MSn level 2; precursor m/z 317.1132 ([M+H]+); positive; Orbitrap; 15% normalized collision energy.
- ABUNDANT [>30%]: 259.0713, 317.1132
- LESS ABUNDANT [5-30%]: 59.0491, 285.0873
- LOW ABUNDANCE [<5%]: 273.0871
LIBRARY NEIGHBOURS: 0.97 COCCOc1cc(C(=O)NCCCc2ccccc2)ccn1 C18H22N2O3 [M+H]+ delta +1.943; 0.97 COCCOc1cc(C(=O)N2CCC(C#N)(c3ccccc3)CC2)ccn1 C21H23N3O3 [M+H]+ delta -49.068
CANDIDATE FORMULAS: C16H16N2O5 (0.0 ppm), C10H22Cl2N4O3 (-3.1 ppm), C10H17N6O4P (+3.3 ppm); 29 CHNOPSFCl formulas within 5 ppm
FORMULA: C16H16N2O5
NEUTRAL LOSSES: CH4O (methanol) to 285.0873
SMILES: COCCOc1cc(C(=O)Nc2ccc3c(c2)OCO3)ccn1
